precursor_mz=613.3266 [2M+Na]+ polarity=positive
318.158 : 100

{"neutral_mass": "295.1685", "formula": "C18H21N3O", "instrument": "Bruker timsTOF Pro 2", "collision_energy": "20 eV", "ccs": "248.8"}
